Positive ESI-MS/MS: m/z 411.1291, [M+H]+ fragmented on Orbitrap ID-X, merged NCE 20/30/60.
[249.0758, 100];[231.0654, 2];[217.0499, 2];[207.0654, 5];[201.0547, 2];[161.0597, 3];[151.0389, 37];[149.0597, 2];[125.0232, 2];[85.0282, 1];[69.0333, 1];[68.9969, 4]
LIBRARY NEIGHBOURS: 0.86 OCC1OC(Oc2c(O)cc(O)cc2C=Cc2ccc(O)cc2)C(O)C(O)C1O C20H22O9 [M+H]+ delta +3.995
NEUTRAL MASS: 410.1213
FORMULA: C19H22O10
FRAGMENTS: 249.0758 C13H13O5+; 207.0654 C11H11O4+; 151.0389 C8H7O3+; 68.9969 C3HO2+
CLASS: Carbohydrates and carbohydrate conjugates
NP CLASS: Polyketides; Cyclic polyketides
SMILES: C1(O)C(Oc2cc(O)cc(C)c2-c2cc(OC)cc(=O)o2)OC(CO)C(O)C1O
NAME: Aloenin
